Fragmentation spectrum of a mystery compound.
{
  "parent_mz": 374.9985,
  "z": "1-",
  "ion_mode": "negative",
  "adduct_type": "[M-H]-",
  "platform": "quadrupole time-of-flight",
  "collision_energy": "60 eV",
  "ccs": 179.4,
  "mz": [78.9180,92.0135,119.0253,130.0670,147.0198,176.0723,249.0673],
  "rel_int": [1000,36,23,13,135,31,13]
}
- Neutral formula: C16H13BrN2O4
- Best-matching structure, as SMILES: C1(C(=O)O)Cc2ccccc2CN1C(=O)c1c[nH]c(=O)c(Br)c1
